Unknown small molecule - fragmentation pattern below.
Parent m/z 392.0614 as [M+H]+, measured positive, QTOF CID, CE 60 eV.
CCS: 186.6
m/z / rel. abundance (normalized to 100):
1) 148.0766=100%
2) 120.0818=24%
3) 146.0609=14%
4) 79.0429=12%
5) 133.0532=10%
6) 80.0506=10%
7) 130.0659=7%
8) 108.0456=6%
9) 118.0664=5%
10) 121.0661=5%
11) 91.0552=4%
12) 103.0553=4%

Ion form [M+H]+; neutral M computed as 392.0614 - 1.0073 = 391.0541.
The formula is C17H18BrN3O3 (+2.5 ppm, RDBE 10).
Given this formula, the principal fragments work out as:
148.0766 C9H10NO+, loss of C8H9BrN2O2
146.0609 C9H8NO+, loss of C8H11BrN2O2
133.0532 C8H7NO+, loss of C9H12BrN2O2
130.0659 C9H8N+, loss of C8H11BrN2O3
120.0818 C8H10N+, loss of C9H9BrN2O3
118.0664 C8H8N+, loss of C9H11BrN2O3
108.0456 C6H6NO+, loss of C11H13BrN2O2
80.0506 C5H6N+, loss of C12H13BrN2O3
79.0429 C5H5N+, loss of C12H14BrN2O3
The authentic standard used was rac-1-(2-bromo-4-methoxyphenyl)-3-[(2R,3S)-2-(pyridin-4-yl)oxolan-3-yl]urea, C17H18BrN3O3, SMILES COc1ccc(NC(=O)NC2CCOC2c2ccncc2)c(Br)c1.
